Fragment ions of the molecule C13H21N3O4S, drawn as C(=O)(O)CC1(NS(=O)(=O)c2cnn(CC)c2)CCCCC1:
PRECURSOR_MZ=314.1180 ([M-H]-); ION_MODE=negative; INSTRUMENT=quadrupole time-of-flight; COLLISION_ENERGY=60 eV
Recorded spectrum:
77.966(100)
78.974(5)
95.062(40)
117.984(18)
174.034(4)
CCS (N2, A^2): 168.1
